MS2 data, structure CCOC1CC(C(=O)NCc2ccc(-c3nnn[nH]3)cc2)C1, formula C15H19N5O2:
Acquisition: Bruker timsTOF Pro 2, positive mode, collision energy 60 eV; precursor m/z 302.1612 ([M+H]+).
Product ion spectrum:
77.0396|68
78.0358|16
79.0550|2
89.0393|24
98.0608|9
102.0342|3
103.0549|3
104.0501|47
105.0453|5
116.0502|100
131.0612|75
Ion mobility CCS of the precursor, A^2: 180.6
